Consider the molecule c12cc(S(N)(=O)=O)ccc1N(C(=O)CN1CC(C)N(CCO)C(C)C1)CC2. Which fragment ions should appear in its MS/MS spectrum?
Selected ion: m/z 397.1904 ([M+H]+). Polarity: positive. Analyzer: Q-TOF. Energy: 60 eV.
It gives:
m/e: 70.0650 84.0809 102.0916 112.1123 125.1077 156.1265 171.1494 211.0543
rel. int.: 8 55 17 11 100 76 10 9
assignment: [C4H8N+] [C5H10N+] [C5H12NO+] [C7H14N+] [C7H13N2+] [C8H16N2O+] [C9H19N2O+] -
Collision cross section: 198.1
